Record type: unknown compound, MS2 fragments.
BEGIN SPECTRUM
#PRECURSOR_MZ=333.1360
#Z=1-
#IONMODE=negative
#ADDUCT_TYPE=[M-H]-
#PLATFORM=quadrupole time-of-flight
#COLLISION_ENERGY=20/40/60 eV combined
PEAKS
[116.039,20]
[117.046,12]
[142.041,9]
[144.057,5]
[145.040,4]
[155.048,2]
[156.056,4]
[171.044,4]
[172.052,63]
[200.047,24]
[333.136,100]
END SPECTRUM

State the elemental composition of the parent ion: C19H17N4O2-
Formula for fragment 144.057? C8H6N3-
Which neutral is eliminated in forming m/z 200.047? C9H11N
Which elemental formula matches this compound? C19H18N4O2
Rings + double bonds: 13
Top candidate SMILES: O=C(NCC(=O)N1CCCc2ccccc21)c1ccc2[nH]ncc2c1
